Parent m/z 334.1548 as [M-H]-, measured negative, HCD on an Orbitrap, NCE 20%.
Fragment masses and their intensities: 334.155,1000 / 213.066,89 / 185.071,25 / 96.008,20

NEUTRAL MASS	335.1634
FORMULA	C20H21N3O2
SMILES	Cc1ccc(-c2cc(=O)n(CC(=O)Nc3ccc(C)c(C)c3)[nH]2)cc1
NAME	N-(3,4-DIMETHYLPHENYL)-2-[3-(4-METHYLPHENYL)-5-OXO-2,5-DIHYDRO-1H-PYRAZOL-1-YL]ACETAMIDE
